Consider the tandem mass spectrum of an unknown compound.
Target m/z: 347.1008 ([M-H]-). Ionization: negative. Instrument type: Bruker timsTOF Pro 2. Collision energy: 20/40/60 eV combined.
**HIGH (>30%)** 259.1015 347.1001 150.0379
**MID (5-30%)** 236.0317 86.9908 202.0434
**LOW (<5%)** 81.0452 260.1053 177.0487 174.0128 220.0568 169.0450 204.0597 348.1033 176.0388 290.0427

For [M-H]- the neutral molecule weighs 347.1008 + 1.0073 = 348.1081.
96 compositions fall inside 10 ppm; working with C16H20N4OS2 (+0.6 ppm; RDBE 9).
Main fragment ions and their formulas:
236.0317 C10H10N3S2-, loss of C6H9NO
202.0434 C10H8N3S-, loss of C6H11NOS
174.0128 C8H4N3S-, loss of C8H15NOS
86.9908 C3H3OS-, loss of C13H16N4S
Bond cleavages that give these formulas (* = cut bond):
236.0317 *Sc1nc(N)c2c3c(sc2n1)CCCC3
202.0434 *c1nc(N)c2c3c(sc2n1)CCCC3
86.9908 *SC(C)C(*)=O
Formula C16H20N4OS2 - structure CC(Sc1nc(N)c2c3c(sc2n1)CCCC3)C(=O)NC1CC1.
